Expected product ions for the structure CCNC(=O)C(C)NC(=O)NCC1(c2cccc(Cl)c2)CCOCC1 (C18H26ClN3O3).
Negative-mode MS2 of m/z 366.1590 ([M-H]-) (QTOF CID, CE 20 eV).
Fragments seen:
(115.088, 1.00) [C5H11N2O-]; (141.066, 0.05) [C6H9N2O2-]; (195.056, 0.15); (195.060, 0.21); (366.157, 0.60) [C18H25ClN3O3-]
